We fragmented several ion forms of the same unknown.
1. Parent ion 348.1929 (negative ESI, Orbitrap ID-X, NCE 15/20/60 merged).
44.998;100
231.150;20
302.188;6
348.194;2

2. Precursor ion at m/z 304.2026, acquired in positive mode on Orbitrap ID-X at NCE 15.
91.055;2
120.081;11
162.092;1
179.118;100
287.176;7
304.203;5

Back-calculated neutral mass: 303.1947 from 348.1929 as [M+HCOO]-; 303.1953 from 304.2026 as [M+H]+.
Q: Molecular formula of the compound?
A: C17H25N3O2
Q: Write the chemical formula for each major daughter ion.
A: from the [M+H]+ precursor, 287.176 C17H23N2O2+, 179.118 C10H15N2O+, 120.081 C8H10N+
Q: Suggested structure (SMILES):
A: NC(=O)CCN(Cc1ccccc1)C(=O)NC1CCCCC1
Q: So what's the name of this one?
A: 3-{benzyl[(cyclohexylamino)carbonyl]amino}propanamide
